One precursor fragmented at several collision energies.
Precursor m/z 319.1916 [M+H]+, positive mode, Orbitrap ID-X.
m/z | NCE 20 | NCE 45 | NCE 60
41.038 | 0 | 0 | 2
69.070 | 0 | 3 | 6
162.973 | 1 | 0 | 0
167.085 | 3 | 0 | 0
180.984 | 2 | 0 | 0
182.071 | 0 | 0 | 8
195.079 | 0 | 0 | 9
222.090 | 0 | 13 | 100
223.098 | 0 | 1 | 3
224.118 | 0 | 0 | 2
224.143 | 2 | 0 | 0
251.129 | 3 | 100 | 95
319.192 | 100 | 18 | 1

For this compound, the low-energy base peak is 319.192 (C20H23N4+) and the high-energy base peak is 222.090 (C13H10N4+).
Assigned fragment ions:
251.129 C15H15N4+, 222.090 C13H10N4+
Which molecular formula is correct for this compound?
C20H22N4
Proposed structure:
CCCc1cc(NC2CCCC2)n2c(nc3ccccc32)c1C#N
